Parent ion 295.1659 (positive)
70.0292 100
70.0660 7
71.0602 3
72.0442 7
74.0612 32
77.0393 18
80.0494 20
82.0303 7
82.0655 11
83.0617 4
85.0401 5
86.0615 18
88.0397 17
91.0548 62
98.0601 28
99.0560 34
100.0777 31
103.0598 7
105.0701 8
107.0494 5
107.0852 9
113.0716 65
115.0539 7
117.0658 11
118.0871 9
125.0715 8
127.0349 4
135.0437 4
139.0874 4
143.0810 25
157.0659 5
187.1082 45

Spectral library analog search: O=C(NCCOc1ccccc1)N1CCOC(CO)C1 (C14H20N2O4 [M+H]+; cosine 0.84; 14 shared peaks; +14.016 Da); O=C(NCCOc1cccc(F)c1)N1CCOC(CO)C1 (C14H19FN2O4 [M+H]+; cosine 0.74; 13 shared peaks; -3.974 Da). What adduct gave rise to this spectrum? [M+H]+. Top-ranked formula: C15H22N2O4. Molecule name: 2-(hydroxymethyl)-N-[2-(4-methylphenoxy)ethyl]morpholine-4-carboxamide. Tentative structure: Cc1ccc(OCCNC(=O)N2CCOC(CO)C2)cc1. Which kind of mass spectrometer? Bruker timsTOF Pro 2. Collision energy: 60 eV. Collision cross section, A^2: 172.5.
